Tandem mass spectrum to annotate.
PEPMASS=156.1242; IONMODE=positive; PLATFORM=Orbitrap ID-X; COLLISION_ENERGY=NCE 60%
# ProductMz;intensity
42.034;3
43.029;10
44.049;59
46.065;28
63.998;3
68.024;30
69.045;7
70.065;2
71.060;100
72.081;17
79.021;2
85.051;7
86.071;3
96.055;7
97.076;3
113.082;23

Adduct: [M+H]+
Formula: C6H13N5
Smiles: CC1N=C(N)NC(N(C)C)=N1
